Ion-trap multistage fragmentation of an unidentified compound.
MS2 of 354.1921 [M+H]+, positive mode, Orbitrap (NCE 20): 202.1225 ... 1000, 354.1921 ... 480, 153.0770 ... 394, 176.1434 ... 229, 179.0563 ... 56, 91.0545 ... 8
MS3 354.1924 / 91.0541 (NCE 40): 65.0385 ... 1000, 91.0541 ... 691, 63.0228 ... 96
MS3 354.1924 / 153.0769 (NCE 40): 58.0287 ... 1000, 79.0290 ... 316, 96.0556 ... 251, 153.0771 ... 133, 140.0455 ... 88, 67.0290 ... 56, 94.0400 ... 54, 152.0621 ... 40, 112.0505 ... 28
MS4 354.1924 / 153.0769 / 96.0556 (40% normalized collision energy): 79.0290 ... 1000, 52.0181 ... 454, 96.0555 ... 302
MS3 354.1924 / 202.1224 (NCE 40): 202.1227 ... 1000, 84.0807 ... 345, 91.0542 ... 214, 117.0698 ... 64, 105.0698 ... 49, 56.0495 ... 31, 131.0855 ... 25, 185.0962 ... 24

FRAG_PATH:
C19H24N5O2+, minus C12H17N5O2 gives C7H7+
C19H24N5O2+, minus C13H15NO gives C6H9N4O+, minus C2H3NO gives C4H6N3+
C19H24N5O2+, minus C6H8N4O gives C13H16NO+
formula	C19H23N5O2
smiles	CNC(=O)c1ccc(NC(=O)N2CCCC2(C)Cc2ccccc2)nn1
name	6-[(2-benzyl-2-methylpyrrolidine-1-carbonyl)amino]-N-methylpyridazine-3-carboxamide
